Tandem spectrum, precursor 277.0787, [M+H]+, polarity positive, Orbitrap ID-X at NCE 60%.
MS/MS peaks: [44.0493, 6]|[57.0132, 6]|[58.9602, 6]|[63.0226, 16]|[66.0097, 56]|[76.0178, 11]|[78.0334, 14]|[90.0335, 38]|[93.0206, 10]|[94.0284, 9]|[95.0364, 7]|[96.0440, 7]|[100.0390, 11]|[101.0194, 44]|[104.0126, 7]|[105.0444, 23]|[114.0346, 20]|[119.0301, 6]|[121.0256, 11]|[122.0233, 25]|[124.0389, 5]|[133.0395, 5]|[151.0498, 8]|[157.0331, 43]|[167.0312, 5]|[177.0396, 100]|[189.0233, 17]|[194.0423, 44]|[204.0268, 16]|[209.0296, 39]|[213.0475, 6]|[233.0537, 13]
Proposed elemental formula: C11H11F3N2O3. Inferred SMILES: O=C(c1ccnc(OCC(F)(F)F)c1)N1CC(O)C1.
